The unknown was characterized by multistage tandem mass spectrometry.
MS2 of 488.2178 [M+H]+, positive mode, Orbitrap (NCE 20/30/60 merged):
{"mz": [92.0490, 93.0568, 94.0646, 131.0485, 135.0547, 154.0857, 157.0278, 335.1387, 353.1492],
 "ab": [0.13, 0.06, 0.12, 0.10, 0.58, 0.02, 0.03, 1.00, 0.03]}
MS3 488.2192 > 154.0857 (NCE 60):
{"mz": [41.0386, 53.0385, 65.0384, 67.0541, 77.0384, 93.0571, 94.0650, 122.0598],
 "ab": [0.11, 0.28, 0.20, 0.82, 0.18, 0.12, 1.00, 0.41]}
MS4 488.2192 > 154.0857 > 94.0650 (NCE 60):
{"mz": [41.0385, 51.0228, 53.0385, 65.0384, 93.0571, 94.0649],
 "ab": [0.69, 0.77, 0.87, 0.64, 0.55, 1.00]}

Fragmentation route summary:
C28H30N3O5+ -(C20H18N2O3)-> C8H12NO2+ -(C2H4O2)-> C6H8N+
Formula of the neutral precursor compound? C28H29N3O5. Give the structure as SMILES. COC(=O)c1[nH]c(C)c(C(O)=C2C(=O)C(=O)N(Cc3cccnc3)C2c2ccc(C(C)C)cc2)c1C.
